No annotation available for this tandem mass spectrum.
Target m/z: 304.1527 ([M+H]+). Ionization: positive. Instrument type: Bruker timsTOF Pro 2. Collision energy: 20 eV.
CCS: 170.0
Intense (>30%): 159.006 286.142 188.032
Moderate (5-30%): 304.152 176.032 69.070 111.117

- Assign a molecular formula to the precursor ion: C15H21F3NO2+
- Losses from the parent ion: H2O (water) to 286.142
- Elemental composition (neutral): C15H20F3NO2
- Rings/DBs: 5
- Which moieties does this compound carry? amide, alcohol, benzene ring, aryl fluoride
- Any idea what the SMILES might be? CC(C)CC(CCO)CNC(=O)c1cc(F)c(F)c(F)c1
